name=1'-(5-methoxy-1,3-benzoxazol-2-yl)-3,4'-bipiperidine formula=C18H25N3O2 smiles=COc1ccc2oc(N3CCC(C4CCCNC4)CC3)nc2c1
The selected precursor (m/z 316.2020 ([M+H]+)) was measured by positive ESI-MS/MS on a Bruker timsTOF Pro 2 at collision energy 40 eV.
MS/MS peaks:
Dominant, >30%: 152.144,177.066,316.203. Intermediate, 5-30%: 84.081,123.045,124.113,150.055,165.067,191.082,231.113,299.177. Minor, <5%: 93.071,96.082,150.129,162.044,163.051,167.154,203.082,229.098,287.176.
CCS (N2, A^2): 182.4
